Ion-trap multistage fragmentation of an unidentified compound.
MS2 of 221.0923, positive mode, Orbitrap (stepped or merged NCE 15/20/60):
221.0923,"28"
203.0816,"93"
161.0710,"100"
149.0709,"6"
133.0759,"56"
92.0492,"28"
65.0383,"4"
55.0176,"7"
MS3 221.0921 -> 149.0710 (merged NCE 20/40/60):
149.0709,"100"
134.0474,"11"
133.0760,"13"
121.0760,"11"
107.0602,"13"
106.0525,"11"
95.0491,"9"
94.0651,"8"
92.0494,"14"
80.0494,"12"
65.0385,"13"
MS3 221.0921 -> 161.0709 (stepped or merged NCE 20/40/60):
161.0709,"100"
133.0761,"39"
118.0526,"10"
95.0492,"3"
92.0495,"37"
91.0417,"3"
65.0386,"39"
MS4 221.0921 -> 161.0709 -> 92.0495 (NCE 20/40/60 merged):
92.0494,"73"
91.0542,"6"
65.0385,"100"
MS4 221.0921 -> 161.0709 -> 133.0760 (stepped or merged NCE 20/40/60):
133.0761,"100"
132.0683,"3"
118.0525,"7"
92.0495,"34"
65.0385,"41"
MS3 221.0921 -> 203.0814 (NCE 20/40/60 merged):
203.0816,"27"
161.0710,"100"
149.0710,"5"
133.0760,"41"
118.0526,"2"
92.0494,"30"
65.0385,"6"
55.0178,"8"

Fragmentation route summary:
C11H13N2O3+ -(C3H4O2)-> C8H9N2O+
C11H13N2O3+ -(C2H4O2)-> C9H9N2O+ -(CO)-> C8H9N2+
C11H13N2O3+ -(H2O)-> C11H11N2O2+
1. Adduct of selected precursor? [M+H]+
2. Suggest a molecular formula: C11H12N2O3
3. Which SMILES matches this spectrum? Cn1c(=O)n(CCC(=O)O)c2ccccc21
